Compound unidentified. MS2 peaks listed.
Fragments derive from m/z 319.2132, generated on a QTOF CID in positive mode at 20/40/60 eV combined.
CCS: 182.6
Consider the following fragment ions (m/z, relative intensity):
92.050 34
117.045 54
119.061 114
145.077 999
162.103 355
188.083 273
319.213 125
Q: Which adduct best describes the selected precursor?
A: [M+H]+
Q: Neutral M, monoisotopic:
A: 318.2056
Q: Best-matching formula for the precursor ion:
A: C17H27N4O2+
Q: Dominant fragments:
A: 188.083 C10H10N3O+, 162.103 C9H12N3+, 145.077 C9H9N2+, 119.061 C7H7N2+, 117.045 C7H5N2+
Q: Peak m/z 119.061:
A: C7H7N2+
Q: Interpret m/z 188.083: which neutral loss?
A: C7H17NO
Q: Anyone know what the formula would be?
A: C17H26N4O2
Q: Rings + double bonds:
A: 7
Q: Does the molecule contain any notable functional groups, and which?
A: methoxy, urea, pyridine, imidazole
Q: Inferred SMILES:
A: C(CNC(=O)NCc1cn2c(C)cccc2n1)(OC)C(C)(C)C
